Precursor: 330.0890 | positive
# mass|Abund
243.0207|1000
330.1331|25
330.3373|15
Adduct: [M+H]+. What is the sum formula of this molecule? C18H16ClNO3. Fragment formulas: 243.0207 C14H8ClO2+. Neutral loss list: C4H9NO (morpholine) to 243.0207. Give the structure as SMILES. O=C(c1ccc(Cl)cc1)c1ccccc1C(=O)N1CCOCC1. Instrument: Orbitrap ID-X. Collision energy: NCE 15.
